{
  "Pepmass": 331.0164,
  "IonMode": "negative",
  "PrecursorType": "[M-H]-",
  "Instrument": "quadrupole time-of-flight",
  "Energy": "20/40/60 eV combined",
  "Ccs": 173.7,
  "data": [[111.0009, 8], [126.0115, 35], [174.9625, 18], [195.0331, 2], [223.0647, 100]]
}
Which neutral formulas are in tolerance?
C12H13ClN2O5S (+0.9 ppm), C10H9FN4O6S (+3.0 ppm), C9H13FO10S (+7.0 ppm); 113 CHNOPSFCl formulas within 10 ppm
Empirical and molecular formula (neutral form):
C12H13ClN2O5S
Functional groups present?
carboxylic acid; amide; sulfonamide; benzene ring; pyrrolidine; aryl chloride
Proposed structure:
c1(C(=O)O)ccc(S(=O)(=O)N2CCCC2C(N)=O)cc1Cl
